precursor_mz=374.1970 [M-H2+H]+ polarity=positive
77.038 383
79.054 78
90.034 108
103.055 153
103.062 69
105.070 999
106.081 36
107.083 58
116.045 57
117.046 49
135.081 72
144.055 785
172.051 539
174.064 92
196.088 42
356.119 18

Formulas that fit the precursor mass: C22H25N5O (-1.4 ppm), C11H27F2N7O5 (+3.2 ppm), C10H28F2N9O2P (-4.8 ppm), C10H31ClN9O2P (+7.2 ppm), C16H27F2N5O3 (-7.5 ppm); 45 CHNOPSFCl formulas within 10 ppm. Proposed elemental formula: C22H25N5O. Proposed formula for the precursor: C22H24N5O+. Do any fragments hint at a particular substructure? 77.038 = phenyl. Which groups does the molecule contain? amide, tertiary amine, benzene ring, pyrrolidine. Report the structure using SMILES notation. O=C(NCC1CCN(CCc2ccccc2)C1)c1cccc(-n2cncn2)c1. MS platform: Bruker timsTOF Pro 2. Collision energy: 60 eV. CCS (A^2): 195.3.
